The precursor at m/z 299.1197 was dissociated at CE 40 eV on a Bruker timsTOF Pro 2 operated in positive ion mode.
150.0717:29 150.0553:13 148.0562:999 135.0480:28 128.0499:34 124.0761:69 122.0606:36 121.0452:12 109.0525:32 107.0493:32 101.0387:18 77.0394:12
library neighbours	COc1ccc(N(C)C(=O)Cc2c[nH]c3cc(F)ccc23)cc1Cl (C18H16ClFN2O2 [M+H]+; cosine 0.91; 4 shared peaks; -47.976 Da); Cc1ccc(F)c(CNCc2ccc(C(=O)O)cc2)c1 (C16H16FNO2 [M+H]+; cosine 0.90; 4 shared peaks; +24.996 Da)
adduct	[M+H]+
formula	C17H15FN2O2
precursor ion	C17H16FN2O2+
fragments	148.0562 C9H7FN+, 124.0761 C7H10NO+, 122.0606 C7H8NO+
smiles	Cc1ccc(NC(=O)Cc2c[nH]c3cc(F)ccc23)cc1O
